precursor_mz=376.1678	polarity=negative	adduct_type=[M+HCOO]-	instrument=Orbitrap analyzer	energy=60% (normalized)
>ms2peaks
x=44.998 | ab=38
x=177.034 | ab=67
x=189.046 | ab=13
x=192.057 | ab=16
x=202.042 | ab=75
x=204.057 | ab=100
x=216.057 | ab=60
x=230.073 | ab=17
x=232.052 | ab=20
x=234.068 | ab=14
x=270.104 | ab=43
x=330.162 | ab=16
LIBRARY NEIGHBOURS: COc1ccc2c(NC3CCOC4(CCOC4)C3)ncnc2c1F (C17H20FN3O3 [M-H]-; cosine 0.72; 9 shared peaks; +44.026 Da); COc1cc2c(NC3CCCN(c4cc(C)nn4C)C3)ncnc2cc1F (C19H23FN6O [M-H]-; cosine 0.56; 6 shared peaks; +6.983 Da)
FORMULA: C18H22FN3O2
FRAGMENTS: 330.162 C18H21FN3O2-, 234.068 C11H9FN3O2-
GROUPS: methoxy; benzene ring; pyrimidine; aryl fluoride
SMILES: COc1ccc2c(NC3CCOC4(CCCC4)C3)ncnc2c1F
